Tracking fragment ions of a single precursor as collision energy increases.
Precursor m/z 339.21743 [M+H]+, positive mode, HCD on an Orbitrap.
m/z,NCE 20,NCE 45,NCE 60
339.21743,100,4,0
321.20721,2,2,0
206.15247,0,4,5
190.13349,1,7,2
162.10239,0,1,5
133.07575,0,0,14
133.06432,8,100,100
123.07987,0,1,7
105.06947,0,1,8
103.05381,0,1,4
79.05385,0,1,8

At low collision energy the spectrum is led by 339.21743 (C20H27N4O+); at high energy, 133.06432 (C9H9O+) takes over.
1. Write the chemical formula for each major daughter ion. 133.07575 C8H9N2+, 133.06432 C9H9O+
2. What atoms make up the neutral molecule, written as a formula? C20H26N4O
3. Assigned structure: CCc1ccc(C(=O)NCc2cc(C)nc(N3CCCCC3)n2)cc1
